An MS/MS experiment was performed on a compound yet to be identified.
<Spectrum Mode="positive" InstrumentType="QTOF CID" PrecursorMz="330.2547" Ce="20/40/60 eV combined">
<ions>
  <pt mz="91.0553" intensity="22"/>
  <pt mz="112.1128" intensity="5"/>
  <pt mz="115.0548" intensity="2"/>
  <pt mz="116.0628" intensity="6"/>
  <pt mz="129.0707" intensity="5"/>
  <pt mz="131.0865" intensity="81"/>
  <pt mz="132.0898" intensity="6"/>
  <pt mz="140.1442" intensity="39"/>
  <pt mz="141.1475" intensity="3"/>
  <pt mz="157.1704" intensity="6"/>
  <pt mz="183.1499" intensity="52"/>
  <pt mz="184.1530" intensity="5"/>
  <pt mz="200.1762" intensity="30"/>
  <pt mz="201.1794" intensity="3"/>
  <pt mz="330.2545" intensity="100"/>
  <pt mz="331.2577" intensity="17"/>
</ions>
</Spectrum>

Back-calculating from [M+H]+, 330.2547 - 1.0073 yields a neutral mass of 329.2474 Da.
8 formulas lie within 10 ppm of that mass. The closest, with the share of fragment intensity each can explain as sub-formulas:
C17H32FN3O2 -1.3 ppm, 51%
C20H31N3O +2.2 ppm, 88%
C13H28FN9 +6.8 ppm, 56%
Preferred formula C20H31N3O -- +2.2 ppm, RDBE 7, strongest fragment support.
Product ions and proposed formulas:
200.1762 C10H22N3O+, loss of C10H10
183.1499 C10H19N2O+, loss of C10H13N
157.1704 C9H21N2+, loss of C11H11NO
140.1442 C9H18N+, loss of C11H14N2O
131.0865 C10H11+, loss of C10H21N3O
129.0707 C10H9+, loss of C10H23N3O
116.0628 C9H8+, loss of C11H24N3O
112.1128 C7H14N+, loss of C13H18N2O
91.0553 C7H7+, loss of C13H25N3O; benzyl/tropylium
Observed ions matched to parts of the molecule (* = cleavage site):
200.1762 *NC(=O)NCCC1CCN(CC)CC1
183.1499 *C(=O)NCCC1CCN(CC)CC1
157.1704 *NCCC1CCN(CC)CC1
140.1442 *CCC1CCN(CC)CC1
The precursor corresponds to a C20H31N3O species with structure CCN1CCC(CCNC(=O)NC2CCCc3ccccc32)CC1.
Why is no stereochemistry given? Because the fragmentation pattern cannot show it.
